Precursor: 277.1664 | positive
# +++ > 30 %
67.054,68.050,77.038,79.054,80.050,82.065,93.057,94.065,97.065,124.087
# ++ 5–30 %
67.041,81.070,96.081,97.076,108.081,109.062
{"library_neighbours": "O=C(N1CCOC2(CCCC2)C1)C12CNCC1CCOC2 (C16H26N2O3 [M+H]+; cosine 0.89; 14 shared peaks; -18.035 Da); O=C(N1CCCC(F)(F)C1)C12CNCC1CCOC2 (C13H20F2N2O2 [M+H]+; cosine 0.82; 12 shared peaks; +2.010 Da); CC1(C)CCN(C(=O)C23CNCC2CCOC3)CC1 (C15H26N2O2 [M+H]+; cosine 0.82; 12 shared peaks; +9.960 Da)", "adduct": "[M+H]+", "formula": "C14H20N4O2", "groups": "amide; secondary amine; pyrrolidine; pyrimidine", "smiles": "CCc1ncc(NC(=O)C23CNCC2CCOC3)cn1", "instrument": "Bruker timsTOF Pro 2", "collision_energy": "60 eV", "ccs": "174.7"}
